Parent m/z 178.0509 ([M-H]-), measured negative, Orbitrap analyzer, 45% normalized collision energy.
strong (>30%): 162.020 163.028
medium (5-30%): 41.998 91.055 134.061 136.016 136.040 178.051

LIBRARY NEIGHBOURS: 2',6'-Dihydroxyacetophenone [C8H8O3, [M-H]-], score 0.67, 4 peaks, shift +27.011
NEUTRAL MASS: 179.0582
FORMULA: C9H9NO3
PRECURSOR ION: C9H8NO3-
NEUTRAL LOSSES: CH3 (a methyl radical) to 163.028
CLASS: Isoindoles and derivatives / Isoindoles
GROUPS: lactam; phenol; benzene ring
SMILES: CC1NC(=O)c2cc(O)cc(O)c21
